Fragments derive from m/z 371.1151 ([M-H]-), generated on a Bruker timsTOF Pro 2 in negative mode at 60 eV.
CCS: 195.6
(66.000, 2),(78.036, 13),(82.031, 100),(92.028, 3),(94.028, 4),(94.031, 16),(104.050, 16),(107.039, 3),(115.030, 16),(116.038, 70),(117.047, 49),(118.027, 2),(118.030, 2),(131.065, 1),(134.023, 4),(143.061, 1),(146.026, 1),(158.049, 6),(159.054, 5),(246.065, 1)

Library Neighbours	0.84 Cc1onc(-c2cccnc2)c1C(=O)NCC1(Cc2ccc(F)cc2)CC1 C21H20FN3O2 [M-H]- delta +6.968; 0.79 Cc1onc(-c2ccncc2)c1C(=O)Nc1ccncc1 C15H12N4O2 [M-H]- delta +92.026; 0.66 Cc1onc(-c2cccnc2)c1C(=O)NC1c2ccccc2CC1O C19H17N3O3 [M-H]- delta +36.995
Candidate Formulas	C21H16N4O3 (+0.4 ppm), C15H27Cl2FN2OS (+5.0 ppm), C14H21FN6OS2 (+5.8 ppm), C17H12N10O (+7.6 ppm); 114 CHNOPSFCl formulas within 10 ppm
Formula	C21H16N4O3
Fragments	117.047 C7H5N2-; 116.038 C7H4N2-; 115.030 C7H3N2-; 94.031 C5H4NO-; 82.031 C4H4NO-
Smiles	Cc1onc(-c2ccncc2)c1C(=O)Nc1ccc(Oc2ccncc2)cc1
